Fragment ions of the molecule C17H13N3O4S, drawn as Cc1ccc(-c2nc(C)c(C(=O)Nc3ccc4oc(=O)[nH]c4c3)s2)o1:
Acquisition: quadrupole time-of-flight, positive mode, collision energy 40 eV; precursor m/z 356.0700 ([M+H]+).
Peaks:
major (30-100%)	125.006; 137.030; 138.038; 152.053; 164.017; 180.049; 356.070
moderate (5-30%)	206.028
Collision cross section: 187.0
